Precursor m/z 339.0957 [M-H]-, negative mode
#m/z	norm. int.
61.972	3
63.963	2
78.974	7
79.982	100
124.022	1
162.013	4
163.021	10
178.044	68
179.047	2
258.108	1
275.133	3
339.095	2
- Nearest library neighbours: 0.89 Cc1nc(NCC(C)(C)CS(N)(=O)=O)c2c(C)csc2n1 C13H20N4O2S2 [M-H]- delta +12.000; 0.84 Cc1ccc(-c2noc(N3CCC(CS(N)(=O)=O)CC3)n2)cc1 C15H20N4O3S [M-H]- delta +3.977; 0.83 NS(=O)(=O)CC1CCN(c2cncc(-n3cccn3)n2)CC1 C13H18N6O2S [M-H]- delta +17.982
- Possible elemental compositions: C14H20N4O2S2 (+0.6 ppm), C12H17N6O4P (-5.6 ppm), C13H22ClF5S (-6.2 ppm); 89 CHNOPSFCl formulas within 10 ppm
- MolecularFormula: C14H20N4O2S2
- Proposed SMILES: CCc1cc2c(NC3CCC(CS(N)(=O)=O)C3)ncnc2s1
- Identified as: rac-[(1R,3S)-3-({6-ethylthieno[2,3-d]pyrimidin-4-yl}amino)cyclopentyl]methanesulfonamide
- Instrument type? Bruker timsTOF Pro 2
- Which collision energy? 40 eV
- CCS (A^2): 179.2
